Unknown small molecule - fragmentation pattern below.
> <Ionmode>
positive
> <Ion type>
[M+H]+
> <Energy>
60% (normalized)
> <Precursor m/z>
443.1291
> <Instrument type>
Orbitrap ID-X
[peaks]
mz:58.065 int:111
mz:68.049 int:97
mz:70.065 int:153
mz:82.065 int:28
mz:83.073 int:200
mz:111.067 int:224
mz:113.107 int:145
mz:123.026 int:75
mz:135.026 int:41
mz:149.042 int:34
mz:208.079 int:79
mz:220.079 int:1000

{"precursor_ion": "C22H24ClN4O2S+", "formula": "C22H23ClN4O2S", "rdbe": "13", "smiles": "O=C(CSc1ccccc1)N1CCCN(Cc2nc(-c3ccc(Cl)cc3)no2)CC1", "name": "1-(4-{[3-(4-CHLOROPHENYL)-1,2,4-OXADIAZOL-5-YL]METHYL}-1,4-DIAZEPAN-1-YL)-2-(PHENYLSULFANYL)ETHAN-1-ONE"}
